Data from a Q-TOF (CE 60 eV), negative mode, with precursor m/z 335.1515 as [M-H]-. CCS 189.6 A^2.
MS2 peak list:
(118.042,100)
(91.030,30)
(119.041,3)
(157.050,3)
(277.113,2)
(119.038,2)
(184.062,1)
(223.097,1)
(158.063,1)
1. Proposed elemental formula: C19H20N4O2
2. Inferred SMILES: C=CCOC(C)C(=O)Nc1ccc(Cc2nnc3ccccn23)cc1
